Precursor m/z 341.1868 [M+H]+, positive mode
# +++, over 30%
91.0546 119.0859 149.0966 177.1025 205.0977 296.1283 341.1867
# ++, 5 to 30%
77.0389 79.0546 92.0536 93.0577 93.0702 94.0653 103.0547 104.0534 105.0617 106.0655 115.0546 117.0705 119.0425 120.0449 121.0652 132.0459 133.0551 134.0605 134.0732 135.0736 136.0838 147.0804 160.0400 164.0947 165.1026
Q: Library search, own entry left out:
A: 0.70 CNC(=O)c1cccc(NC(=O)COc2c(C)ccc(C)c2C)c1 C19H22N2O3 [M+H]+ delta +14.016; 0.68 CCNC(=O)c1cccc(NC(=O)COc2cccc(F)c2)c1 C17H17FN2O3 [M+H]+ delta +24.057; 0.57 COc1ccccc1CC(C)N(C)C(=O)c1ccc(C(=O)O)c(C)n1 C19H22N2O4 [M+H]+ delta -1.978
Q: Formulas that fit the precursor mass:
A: C12H26ClFN6O2 (+1.6 ppm), C20H24N2O3 (+2.4 ppm), C18H21FN6 (-4.8 ppm), C15H30F2N2S2 (-6.8 ppm), C15H22F2N6O (-8.2 ppm); 41 CHNOPSFCl formulas within 10 ppm
Q: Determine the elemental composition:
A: C20H24N2O3
Q: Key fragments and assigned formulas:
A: 296.1283 C18H18NO3+; 177.1025 C10H13N2O+; 149.0966 C10H13O+; 119.0859 C9H11+; 91.0546 C7H7+
Q: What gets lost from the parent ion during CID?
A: C2H7N (dimethylamine or ethylamine) to 296.1283
Q: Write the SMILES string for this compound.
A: c1(NC(=O)COc2cc(C)ccc2CC)cccc(C(=O)NCC)c1
Q: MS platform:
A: Bruker timsTOF Pro 2
Q: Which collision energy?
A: stepped 20/40/60 eV
Q: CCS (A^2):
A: 195.5
